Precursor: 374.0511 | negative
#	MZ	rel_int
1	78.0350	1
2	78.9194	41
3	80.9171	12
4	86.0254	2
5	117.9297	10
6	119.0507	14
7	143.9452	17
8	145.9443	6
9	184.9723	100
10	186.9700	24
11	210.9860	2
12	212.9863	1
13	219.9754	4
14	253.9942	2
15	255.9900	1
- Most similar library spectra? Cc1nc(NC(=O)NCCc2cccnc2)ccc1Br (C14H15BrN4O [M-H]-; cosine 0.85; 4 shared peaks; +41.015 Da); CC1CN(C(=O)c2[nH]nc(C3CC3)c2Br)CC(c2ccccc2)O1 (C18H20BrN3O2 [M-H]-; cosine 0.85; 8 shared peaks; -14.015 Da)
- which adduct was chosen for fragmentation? [M-H]-
- Molecular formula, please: C17H18BrN3O2
- Identify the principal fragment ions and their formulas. 184.9723 C6H6BrN2-; 119.0507 C8H7O-; 78.9194 Br-
- Structure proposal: O=C(c1[nH]nc(C2CC2)c1Br)N1CCOC(c2ccccc2)C1
- State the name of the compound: 4-(4-bromo-3-cyclopropyl-1H-pyrazole-5-carbonyl)-2-phenylmorpholine
- Instrument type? Bruker timsTOF Pro 2
- CE: 40 eV
- CCS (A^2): 183.7
